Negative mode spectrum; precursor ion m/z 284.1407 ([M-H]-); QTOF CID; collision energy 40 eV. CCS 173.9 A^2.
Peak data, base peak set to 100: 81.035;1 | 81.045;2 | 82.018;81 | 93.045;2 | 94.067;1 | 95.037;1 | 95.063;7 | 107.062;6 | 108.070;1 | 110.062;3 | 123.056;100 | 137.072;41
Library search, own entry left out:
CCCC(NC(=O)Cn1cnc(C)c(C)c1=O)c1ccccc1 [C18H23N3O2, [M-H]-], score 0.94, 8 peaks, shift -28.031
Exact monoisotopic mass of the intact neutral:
285.1477
Candidate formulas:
C16H19N3O2 (+0.9 ppm), C14H24NO3P (-4.9 ppm), C9H16FN9O (+6.3 ppm); 22 CHNOPSFCl formulas within 10 ppm
Candidate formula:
C16H19N3O2
What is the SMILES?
Cc1ccccc1CNC(=O)Cn1cnc(C)c(C)c1=O
